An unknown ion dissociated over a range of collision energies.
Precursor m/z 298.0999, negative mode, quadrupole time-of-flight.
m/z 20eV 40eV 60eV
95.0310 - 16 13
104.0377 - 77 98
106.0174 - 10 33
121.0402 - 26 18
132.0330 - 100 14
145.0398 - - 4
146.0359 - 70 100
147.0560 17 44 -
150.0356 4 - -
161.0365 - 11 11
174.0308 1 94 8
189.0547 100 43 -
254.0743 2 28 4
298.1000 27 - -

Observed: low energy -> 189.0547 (C9H7N3O2-) base peak; high energy -> 146.0359 (C7H4N3O-) base peak.
ADDUCT	[M-H]-
FRAGMENTS	254.0743 C14H9FN3O-, 189.0547 C9H7N3O2-, 174.0308 C8H4N3O2-, 161.0365 C8H5N2O2-, 147.0560 C8H7N2O-, 146.0359 C7H4N3O-, 132.0330 C7H4N2O-, 121.0402 C6H5N2O-
FORMULA	C16H14FN3O2
SMILES	Cn1cc(C(=O)NCc2cccc(F)c2)c(-c2ccoc2)n1
